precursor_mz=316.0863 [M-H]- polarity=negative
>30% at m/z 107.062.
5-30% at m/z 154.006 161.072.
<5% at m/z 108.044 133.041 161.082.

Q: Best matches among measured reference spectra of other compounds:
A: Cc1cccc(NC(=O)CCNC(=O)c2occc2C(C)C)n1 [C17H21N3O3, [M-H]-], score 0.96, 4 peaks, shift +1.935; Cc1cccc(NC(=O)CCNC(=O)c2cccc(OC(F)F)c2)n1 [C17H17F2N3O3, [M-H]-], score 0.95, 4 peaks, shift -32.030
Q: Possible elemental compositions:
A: C16H16ClN3O2 (+1.5 ppm), C10H17F2NO8 (+4.3 ppm), C22H11N3 (-5.4 ppm), C9H18F3N5S2 (-6.3 ppm); 57 CHNOPSFCl formulas within 10 ppm
Q: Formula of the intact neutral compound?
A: C16H16ClN3O2
Q: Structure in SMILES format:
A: Cc1ccc(NC(=O)CCNC(=O)c2ccc(Cl)cc2)nc1
Q: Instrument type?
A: Bruker timsTOF Pro 2
Q: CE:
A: 40 eV
Q: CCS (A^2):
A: 175.4
